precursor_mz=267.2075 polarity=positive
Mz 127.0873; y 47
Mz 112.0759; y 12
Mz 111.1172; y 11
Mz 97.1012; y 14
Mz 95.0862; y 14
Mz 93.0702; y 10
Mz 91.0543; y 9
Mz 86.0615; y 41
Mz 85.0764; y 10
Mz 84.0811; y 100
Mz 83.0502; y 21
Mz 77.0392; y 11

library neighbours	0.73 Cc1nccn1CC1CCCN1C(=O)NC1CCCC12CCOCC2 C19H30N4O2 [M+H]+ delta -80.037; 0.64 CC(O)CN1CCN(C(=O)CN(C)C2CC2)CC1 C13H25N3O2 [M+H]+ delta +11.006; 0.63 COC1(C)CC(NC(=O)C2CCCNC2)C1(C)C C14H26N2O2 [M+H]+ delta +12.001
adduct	[M+H-H2O]+
formula	C15H28N2O3
groups	amide; lactam; alcohol
smiles	C(=O)(CC(O)(CCC)CCC)N1CCCNC(=O)C1C
instrument	Bruker timsTOF Pro 2
collision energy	60 eV
ccs	164.3
